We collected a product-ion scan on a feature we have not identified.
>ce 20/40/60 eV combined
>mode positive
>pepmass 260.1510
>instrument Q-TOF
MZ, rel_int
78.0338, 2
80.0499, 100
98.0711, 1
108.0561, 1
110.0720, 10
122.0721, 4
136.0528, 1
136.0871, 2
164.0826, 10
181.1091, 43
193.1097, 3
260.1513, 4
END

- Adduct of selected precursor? [M+H]+
- Neutral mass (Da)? 259.1433
- Looking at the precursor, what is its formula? C13H18N5O+
- Exercise: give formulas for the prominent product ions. 181.1091 C8H13N4O+; 164.0826 C8H10N3O+; 122.0721 C6H8N3+; 110.0720 C5H8N3+; 80.0499 C5H6N+
- Composition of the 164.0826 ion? C8H10N3O+
- Neutral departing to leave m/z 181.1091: C5H5N
- Which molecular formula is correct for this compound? C13H17N5O
- Degrees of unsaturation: 8
- Which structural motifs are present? lactam; secondary amine; pyrazole
- Annotation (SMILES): c1c(N2CCC(NCc3cc[nH]c3)C2=O)cnn1C
